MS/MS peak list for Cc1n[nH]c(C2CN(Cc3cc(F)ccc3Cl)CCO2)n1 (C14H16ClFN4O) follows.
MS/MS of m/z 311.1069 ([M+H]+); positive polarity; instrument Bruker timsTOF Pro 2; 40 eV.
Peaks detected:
110.071: 2 (C5H8N3+)
137.082: 6 (C6H9N4+)
143.006: 100 (C7H5ClF+)
157.022: 3 (C8H7ClF+)
186.048: 6 (C9H10ClFN+)
214.044: 3 (C10H10ClFNO+)
CCS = 164.1
